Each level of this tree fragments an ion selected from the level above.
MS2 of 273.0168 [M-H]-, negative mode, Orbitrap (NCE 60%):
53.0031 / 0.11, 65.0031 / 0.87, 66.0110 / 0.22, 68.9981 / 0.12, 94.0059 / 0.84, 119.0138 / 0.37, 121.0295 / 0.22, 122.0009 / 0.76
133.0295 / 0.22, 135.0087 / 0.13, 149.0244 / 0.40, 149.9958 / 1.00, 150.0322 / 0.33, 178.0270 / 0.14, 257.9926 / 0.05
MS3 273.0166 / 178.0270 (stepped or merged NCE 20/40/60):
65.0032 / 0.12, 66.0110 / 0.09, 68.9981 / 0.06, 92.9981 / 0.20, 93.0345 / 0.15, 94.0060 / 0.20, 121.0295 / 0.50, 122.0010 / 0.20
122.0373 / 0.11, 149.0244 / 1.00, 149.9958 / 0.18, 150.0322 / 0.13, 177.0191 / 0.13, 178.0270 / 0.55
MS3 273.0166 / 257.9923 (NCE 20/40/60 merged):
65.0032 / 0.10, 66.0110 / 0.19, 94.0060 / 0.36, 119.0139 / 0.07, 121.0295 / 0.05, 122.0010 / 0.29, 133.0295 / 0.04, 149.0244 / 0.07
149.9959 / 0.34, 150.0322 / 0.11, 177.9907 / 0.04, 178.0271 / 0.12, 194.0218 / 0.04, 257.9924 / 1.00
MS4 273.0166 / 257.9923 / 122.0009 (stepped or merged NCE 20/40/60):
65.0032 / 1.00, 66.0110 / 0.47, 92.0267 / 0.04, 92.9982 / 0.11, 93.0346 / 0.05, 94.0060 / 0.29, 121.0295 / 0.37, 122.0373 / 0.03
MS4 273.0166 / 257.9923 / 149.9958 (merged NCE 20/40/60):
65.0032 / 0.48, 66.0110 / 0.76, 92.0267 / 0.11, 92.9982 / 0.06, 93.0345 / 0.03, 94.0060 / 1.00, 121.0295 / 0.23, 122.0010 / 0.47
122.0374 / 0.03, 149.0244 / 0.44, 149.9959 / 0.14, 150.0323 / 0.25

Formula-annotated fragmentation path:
C11H10ClO6-, minus C2H4ClO2 gives C9H6O4-
C11H10ClO6-, minus CH3 gives C10H7ClO6-, minus C4H5ClO3 gives C6H2O3-
C11H10ClO6-, minus CH3 gives C10H7ClO6-, minus C3H5ClO2 gives C7H2O4-
FORMULA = C11H11ClO6
SMILES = COc1c(O)c(Cl)c2c(c1O)C(=O)OC(C)C2O
